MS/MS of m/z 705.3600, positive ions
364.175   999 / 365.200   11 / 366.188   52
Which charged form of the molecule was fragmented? [2M+Na]+
Give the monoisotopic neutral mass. 341.1852
Suggest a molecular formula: C18H23N5O2
Instrument: Bruker timsTOF Pro 2
Energy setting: 40 eV
Collision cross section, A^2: 264.4
